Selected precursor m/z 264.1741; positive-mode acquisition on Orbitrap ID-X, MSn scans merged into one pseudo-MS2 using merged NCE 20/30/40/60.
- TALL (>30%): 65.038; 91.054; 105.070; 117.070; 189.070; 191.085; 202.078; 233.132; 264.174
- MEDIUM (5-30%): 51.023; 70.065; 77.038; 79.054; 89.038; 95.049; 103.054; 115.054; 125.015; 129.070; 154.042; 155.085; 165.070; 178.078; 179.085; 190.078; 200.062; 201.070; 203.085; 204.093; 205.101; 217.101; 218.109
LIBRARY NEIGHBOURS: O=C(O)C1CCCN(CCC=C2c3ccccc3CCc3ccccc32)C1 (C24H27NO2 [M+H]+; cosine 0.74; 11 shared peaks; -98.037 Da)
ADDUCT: [M+H]+
NEUTRAL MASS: 263.1674
FORMULA: C19H21N
DIAGNOSTIC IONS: 91.054 = benzyl/tropylium
CLASS: Dibenzocycloheptenes
SMILES: CNCCC=C1c2ccccc2CCc2ccccc21
NAME: nortriptyline
